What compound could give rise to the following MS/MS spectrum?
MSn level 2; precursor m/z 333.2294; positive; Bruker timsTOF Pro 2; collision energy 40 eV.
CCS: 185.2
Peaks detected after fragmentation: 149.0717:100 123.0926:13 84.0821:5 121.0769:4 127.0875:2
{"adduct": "[M+H]+", "formula": "C18H28N4O2", "smiles": "Cc1ccc(NC(=O)NC2CCN(C(=O)CC(C)C)CC2)c(C)n1", "name": "1-(2,6-dimethylpyridin-3-yl)-3-[1-(3-methylbutanoyl)piperidin-4-yl]urea"}
